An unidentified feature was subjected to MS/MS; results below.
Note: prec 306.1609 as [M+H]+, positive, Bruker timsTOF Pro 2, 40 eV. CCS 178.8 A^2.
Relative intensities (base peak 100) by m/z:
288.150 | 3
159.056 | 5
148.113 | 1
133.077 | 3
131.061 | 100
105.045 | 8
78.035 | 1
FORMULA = C19H19N3O
NAME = 2-{imidazo[1,2-a]pyridin-2-yl}-N-(5,6,7,8-tetrahydronaphthalen-1-yl)acetamide
SMILES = O=C(Cc1cn2ccccc2n1)Nc1cccc2c1CCCC2
